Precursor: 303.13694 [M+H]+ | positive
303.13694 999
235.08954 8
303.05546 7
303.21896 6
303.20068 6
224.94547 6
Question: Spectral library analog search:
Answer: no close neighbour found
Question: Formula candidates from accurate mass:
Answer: C16H19ClN4 (-0.5 ppm), C8H23ClN6O2S (+1.6 ppm), C11H16F2N6O2 (-2.0 ppm), C10H20F2N2O6 (+2.4 ppm); 20 CHNOPSFCl formulas within 5 ppm
Question: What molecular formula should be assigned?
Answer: C16H19ClN4
Question: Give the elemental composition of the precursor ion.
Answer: C16H20ClN4+
Question: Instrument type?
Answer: Orbitrap ID-X
Question: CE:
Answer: 20% (normalized)
